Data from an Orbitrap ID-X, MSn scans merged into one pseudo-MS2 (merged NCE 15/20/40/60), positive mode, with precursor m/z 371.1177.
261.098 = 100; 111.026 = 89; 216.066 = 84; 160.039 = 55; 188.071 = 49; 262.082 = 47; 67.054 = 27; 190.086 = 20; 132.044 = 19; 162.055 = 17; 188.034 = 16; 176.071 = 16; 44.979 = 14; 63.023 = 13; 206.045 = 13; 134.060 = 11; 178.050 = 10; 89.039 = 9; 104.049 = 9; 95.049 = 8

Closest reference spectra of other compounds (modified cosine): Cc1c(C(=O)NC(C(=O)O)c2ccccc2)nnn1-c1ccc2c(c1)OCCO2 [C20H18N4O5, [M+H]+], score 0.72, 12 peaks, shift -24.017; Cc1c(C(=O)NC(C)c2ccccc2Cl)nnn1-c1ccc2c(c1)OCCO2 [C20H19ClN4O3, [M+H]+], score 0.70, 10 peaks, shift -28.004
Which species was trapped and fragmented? [M+H]+
Assigned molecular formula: C18H18N4O3S
Putative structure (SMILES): Cc1c(C(=O)NC(C)c2ccsc2)nnn1-c1ccc2c(c1)OCCO2
